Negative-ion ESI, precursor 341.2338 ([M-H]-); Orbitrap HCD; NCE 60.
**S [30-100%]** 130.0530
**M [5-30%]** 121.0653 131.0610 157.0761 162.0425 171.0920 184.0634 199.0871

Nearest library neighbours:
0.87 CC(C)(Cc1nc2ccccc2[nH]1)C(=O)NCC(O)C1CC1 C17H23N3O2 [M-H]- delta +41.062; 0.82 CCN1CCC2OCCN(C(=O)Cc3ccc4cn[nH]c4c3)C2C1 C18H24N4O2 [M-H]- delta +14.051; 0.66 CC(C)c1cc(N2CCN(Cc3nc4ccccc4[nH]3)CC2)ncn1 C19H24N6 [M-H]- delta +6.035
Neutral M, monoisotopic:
342.2420
Candidate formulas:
C19H34O5 (+1.3 ppm), C10H28F2N10O (-1.4 ppm), C20H30N4O (-2.6 ppm); 7 CHNOPSFCl formulas within 5 ppm
Which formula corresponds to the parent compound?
C20H30N4O
Which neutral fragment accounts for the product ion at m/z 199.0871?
C8H18N2
Identify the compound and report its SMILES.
CN(C)CC1CCN(C(=O)C(C)(C)Cc2nc3ccccc3[nH]2)CC1
